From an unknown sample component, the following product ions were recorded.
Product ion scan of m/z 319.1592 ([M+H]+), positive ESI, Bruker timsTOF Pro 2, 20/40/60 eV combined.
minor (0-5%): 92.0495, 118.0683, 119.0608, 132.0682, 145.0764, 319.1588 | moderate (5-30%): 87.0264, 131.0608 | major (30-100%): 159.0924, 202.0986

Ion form [M+H]+; neutral M computed as 319.1592 - 1.0073 = 318.1519.
Accurate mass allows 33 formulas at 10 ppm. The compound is C16H22N4OS (+1.5 ppm, 8 rings plus double bonds).
Consistent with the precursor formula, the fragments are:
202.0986 C11H12N3O+, loss of C5H11NS
159.0924 C10H11N2+, loss of C6H12N2OS
132.0682 C8H8N2+, loss of C8H15N2OS
131.0608 C8H7N2+, loss of C8H16N2OS
87.0264 C4H7S+, loss of C12H16N4O
Bond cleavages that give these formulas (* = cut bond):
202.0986 *C(=O)NCCCc1nc2ccccc2[nH]1
159.0924 *CCCc1nc2ccccc2[nH]1
132.0682 *Cc1nc2ccccc2[nH]1
131.0608 *Cc1nc2ccccc2[nH]1
Pretty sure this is 1-[3-(1H-1,3-benzodiazol-2-yl)propyl]-3-methyl-3-(thiolan-3-yl)urea, C16H22N4OS, SMILES CN(C(=O)NCCCc1nc2ccccc2[nH]1)C1CCSC1.
